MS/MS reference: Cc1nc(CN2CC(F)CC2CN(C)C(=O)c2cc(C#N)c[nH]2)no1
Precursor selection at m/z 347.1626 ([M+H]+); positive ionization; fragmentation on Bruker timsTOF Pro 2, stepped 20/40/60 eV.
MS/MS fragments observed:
94.0657, 38; 102.0720, 46 C5H9FN+; 114.0720, 43 C6H9FN+; 145.1141, 100 C7H14FN2+; 159.0934, 22 C7H12FN2O+; 198.1043, 27 C9H13FN3O+; 263.1311, 62 C13H16FN4O+; 347.1634, 54 C16H20FN6O2+
Ion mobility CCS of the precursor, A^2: 182.8
